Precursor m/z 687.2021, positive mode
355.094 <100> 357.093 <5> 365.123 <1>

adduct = [2M+Na]+
neutral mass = 332.1055
formula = C14H16N6O2S
instrument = Bruker timsTOF Pro 2
collision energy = 20 eV
ccs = 268.0
